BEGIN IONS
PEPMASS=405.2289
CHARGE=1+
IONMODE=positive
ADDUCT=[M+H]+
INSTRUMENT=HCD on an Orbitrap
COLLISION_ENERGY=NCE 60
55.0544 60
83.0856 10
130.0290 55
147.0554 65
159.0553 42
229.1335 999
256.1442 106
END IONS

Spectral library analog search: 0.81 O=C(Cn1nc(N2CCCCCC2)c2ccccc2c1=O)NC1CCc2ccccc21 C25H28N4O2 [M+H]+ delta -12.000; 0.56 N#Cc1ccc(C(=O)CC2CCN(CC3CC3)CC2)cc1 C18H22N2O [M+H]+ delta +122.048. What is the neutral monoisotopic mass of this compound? 404.2212. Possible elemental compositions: C24H28N4O2 (+1.0 ppm), C14H26F2N10O2 (+2.0 ppm), C11H33ClN10O2S (+4.7 ppm); 41 CHNOPSFCl formulas within 5 ppm. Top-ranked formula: C24H28N4O2. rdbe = 13. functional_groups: amide, benzene ring. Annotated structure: Cc1ccc(NC(=O)Cn2nc(N3CCCCCC3)c3ccccc3c2=O)c(C)c1. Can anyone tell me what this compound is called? 2-[4-(AZEPAN-1-YL)-1-OXO-1,2-DIHYDROPHTHALAZIN-2-YL]-N-(2,4-DIMETHYLPHENYL)ACETAMIDE.
